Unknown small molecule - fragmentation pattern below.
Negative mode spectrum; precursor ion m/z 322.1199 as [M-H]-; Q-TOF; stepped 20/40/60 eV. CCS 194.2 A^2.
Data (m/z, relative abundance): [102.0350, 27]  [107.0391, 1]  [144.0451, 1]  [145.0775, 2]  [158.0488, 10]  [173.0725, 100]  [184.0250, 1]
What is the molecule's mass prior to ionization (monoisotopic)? 323.1270. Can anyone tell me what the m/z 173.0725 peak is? C10H9N2O-. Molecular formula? C18H17N3O3. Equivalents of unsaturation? 12. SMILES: c1(NC(=O)Cc2nn(C)c(=O)c3ccccc23)ccc(OC)cc1.
